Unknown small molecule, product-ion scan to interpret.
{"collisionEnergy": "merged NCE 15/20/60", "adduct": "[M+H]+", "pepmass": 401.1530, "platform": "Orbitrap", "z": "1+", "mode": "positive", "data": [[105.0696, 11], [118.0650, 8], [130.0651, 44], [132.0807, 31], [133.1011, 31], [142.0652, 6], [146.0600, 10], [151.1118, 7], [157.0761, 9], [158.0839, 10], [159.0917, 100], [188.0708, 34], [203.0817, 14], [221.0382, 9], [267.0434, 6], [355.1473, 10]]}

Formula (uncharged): C21H24N2O4S. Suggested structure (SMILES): Cc1cc(C)c(C)c(S(=O)(=O)NC(Cc2c[nH]c3ccccc23)C(=O)O)c1C.
